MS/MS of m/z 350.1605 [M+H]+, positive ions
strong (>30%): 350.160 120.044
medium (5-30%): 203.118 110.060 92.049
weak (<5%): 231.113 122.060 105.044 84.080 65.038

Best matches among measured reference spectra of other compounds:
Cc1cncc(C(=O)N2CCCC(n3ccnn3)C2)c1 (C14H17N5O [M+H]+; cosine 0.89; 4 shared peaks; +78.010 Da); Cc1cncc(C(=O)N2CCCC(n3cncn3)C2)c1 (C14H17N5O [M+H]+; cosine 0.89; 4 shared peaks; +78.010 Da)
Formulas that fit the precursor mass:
C16H23ClF3N3 (-0.1 ppm), C9H25FN5O6P (+1.6 ppm), C19H19N5O2 (-1.9 ppm), C18H23NO6 (+2.0 ppm), C12H24N5O5P (+4.9 ppm); 26 CHNOPSFCl formulas within 5 ppm
Proposed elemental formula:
C19H19N5O2
Which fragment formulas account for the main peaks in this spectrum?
203.118 C12H15N2O+, 120.044 C7H6NO+, 110.060 C6H8NO+
Identify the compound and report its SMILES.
Cc1ccc(C(=O)N2CCCCC2c2nc(-c3cccnc3)no2)cn1
MS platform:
Orbitrap ID-X
Which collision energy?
NCE 20/30/60 merged
